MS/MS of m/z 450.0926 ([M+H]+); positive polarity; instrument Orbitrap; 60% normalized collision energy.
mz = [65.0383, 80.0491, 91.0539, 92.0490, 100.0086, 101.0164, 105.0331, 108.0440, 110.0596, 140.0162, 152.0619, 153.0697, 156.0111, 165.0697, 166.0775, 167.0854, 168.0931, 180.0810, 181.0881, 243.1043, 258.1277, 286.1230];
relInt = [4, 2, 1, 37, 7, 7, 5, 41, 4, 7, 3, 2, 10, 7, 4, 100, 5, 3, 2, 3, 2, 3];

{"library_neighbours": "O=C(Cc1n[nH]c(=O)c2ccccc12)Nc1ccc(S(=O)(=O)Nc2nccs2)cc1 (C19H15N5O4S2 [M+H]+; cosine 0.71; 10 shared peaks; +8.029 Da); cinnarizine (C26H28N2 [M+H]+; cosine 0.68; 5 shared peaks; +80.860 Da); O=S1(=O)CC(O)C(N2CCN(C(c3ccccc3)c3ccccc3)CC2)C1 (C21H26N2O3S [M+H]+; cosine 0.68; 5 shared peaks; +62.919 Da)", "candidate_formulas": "C20H17F2N3O5S (-0.8 ppm), C18H14ClF6N5 (+2.5 ppm), C23H19N3O3S2 (-3.3 ppm), C12H25Cl2N7O3S2 (+3.5 ppm), C12H21F5NO9P (-4.6 ppm); 155 CHNOPSFCl formulas within 5 ppm", "formula": "C23H19N3O3S2", "fragments": "167.0854 C13H11+; 156.0111 C6H6NO2S+; 140.0162 C6H6NOS+; 100.0086 C3H4N2S+; 92.0490 C6H6N+", "rdbe": "16", "smiles": "O=C(Nc1ccc(S(=O)(=O)Nc2nccs2)cc1)C(c1ccccc1)c1ccccc1"}
